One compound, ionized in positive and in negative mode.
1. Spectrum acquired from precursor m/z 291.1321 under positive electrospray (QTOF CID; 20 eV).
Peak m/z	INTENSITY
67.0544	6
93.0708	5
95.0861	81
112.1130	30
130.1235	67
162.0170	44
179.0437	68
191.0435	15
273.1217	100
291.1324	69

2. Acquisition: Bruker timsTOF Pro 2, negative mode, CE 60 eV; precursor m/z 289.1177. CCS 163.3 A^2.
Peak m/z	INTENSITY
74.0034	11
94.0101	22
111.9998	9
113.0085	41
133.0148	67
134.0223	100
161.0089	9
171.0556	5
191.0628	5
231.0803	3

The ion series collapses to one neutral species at 290.1248 from 291.1321 as [M+H]+; 290.1250 from 289.1177 as [M-H]-.
- Predicted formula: C13H17F3N2O2
- Key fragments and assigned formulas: from the [M-H]- precursor, 134.0223 C5H3F3N-; 133.0148 C5H2F3N-; 113.0085 C5HF2N-; 94.0101 C5HFN-; 74.0034 C5N-
- Write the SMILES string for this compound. c1cc(C(=O)NCC2(CCO)CCC2)[nH]c1C(F)(F)F
